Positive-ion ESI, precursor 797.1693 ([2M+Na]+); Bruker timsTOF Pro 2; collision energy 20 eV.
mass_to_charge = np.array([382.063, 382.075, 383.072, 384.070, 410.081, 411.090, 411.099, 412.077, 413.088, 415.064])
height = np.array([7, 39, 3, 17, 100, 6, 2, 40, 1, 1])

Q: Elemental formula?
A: C18H15ClFN5O2
